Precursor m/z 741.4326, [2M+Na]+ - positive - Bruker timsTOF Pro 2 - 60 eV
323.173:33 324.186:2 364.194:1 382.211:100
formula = C20H29N3O3
fragments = 323.173 C18H24N2NaO2+
smiles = Cc1ccc(CN(C(=O)CN2CCCC(O)(CC(N)=O)C2)C2CC2)cc1
name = 2-[3-(carbamoylmethyl)-3-hydroxypiperidin-1-yl]-N-cyclopropyl-N-[(4-methylphenyl)methyl]acetamide
